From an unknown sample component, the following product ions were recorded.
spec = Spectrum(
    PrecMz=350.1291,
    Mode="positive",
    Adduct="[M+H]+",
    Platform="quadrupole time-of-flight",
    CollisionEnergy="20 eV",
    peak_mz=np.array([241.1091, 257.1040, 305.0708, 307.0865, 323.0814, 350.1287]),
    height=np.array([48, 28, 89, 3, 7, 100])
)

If [M+H]+ is correct, the neutral compound is 350.1291 - 1.0073 = 349.1218 Da.
Taking C15H19N5O3S from the 79 candidates at 10 ppm (+2.8 ppm error, RDBE 9).
Explained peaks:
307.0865 C13H15N4O3S+, loss of C2H5N
305.0708 C13H13N4O3S+, loss of dimethylamine or ethylamine (C2H7N)
241.1091 C13H13N4O+, loss of C2H7NO2S
Rough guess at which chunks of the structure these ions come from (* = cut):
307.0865 *S(=O)(=O)c1ccc2c(c1)CCCN2C(=O)c1cnnn1C
305.0708 *S(=O)(=O)c1ccc2c(c1)CCCN2C(=O)c1cnnn1C
241.1091 *c1ccc2c(c1)CCCN2C(=O)c1cnnn1C
Structure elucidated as N1(C(=O)c2cnnn2C)CCCc2cc(S(=O)(=O)N(C)C)ccc21; its formula is C15H19N5O3S.
